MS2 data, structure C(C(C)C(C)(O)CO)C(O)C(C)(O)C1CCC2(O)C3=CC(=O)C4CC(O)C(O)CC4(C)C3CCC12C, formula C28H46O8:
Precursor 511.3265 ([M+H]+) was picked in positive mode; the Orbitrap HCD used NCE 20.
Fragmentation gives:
127.075   17.3 (C7H11O2+)
155.106   12.4 (C9H15O2+)
209.154   23.6 (C13H21O2+)
249.149   19.1 (C15H21O3+)
303.196   19.6 (C19H27O3+)
331.226   12.0 (C21H31O3+)
347.222   30.8 (C21H31O4+)
371.222   46.5 (C23H31O4+)
373.238   28.4 (C23H33O4+)
399.253   57.5 (C25H35O4+)
421.275   15.0
439.284   32.5 (C28H39O4+)
457.295   100.0 (C28H41O5+)
475.306   33.7 (C28H43O6+)
